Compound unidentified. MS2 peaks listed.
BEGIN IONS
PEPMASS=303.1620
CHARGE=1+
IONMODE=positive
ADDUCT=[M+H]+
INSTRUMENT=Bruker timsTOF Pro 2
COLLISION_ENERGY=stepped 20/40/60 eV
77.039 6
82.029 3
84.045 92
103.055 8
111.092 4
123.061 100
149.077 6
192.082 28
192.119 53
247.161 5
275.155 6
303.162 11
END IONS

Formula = C16H19FN4O
Smiles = Cc1cc(F)ccc1C1CCN(C(=O)c2cn(C)nn2)CC1
